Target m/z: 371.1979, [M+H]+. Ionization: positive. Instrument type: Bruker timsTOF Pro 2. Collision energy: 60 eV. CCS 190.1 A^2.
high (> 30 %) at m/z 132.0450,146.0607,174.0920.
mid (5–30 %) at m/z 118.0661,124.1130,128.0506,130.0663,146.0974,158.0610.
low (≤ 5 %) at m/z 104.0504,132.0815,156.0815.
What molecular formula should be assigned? C21H26N2O4
Any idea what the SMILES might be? O=C1Nc2ccccc2CC1CCC(=O)N1C(C(=O)O)CC2CCCCC21
